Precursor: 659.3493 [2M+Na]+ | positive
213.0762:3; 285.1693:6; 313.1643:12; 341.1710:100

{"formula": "C15H22N6O2", "groups": "amide, methoxy, pyrazole", "name": "4-[3-(2-methoxyethyl)-3-methylazetidine-1-carbonyl]-5-methyl-1-(1-methyl-1H-pyrazol-3-yl)-1H-1,2,3-triazole", "smiles": "COCCC1(C)CN(C(=O)c2nnn(-c3ccn(C)n3)c2C)C1", "instrument": "Bruker timsTOF Pro 2", "collision_energy": "40 eV", "ccs": "269.4"}
